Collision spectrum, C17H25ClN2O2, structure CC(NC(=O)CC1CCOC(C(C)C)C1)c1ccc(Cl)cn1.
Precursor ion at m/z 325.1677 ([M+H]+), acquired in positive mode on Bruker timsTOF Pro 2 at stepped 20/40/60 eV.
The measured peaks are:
strong (>30%): 140.0268 [C7H7ClN+] 157.0534 [C7H10ClN2+]
medium (5-30%): 81.0709 [C6H9+] 109.1019 [C8H13+] 111.9955 [C5H3ClN+] 169.1230 [C10H17O2+] 307.1577 [C17H24ClN2O+] 325.1682 [C17H26ClN2O2+]
